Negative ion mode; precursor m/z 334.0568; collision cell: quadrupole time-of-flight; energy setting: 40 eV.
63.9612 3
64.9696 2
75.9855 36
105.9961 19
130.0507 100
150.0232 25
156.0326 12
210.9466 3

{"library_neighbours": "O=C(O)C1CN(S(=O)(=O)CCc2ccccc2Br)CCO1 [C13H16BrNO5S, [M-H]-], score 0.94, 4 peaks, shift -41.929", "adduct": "[M-H]-", "formula": "C13H15F2NO5S", "rdbe": "6", "name": "4-[2-(2,6-difluorophenyl)ethanesulfonyl]morpholine-2-carboxylic acid", "smiles": "O=C(O)C1CN(S(=O)(=O)CCc2c(F)cccc2F)CCO1"}
